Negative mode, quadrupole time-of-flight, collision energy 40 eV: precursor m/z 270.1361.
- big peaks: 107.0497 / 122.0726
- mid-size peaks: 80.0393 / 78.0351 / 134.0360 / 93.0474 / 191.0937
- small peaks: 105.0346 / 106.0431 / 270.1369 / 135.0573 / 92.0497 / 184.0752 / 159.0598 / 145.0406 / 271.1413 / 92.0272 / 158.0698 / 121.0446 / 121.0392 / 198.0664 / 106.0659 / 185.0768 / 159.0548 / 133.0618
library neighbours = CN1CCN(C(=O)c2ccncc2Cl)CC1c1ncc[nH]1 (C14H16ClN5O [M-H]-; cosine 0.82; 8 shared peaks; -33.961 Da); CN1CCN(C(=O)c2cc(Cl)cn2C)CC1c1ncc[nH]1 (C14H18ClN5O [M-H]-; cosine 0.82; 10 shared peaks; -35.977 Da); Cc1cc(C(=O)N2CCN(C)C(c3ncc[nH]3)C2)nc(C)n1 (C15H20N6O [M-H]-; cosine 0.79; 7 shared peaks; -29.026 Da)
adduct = [M-H]-
candidate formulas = C14H17N5O (+0.2 ppm), C9H17F4N5 (+5.0 ppm), C13H21NO5 (+5.2 ppm); 13 CHNOPSFCl formulas within 10 ppm
formula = C14H17N5O
smiles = c1(C(=O)N2CCN(C)C(c3ncc[nH]3)C2)ccncc1
